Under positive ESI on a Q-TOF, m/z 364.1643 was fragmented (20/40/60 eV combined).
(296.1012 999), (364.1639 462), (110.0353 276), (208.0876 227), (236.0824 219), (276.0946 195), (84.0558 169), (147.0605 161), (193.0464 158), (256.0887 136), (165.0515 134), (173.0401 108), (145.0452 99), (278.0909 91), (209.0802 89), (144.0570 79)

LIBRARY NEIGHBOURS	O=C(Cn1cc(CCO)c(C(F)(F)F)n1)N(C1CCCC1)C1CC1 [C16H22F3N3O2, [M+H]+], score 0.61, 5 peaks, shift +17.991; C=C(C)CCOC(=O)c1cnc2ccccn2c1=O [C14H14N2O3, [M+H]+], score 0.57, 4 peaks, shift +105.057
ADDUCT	[M+H]+
FORMULA	C19H20F3N3O
FRAGMENTS	296.1012 C14H13F3N3O+, 236.0824 C14H10N3O+, 110.0353 C4H4N3O+
SMILES	O=C(Nc1ccnn1C1CCCC1)C1CC1c1ccccc1C(F)(F)F
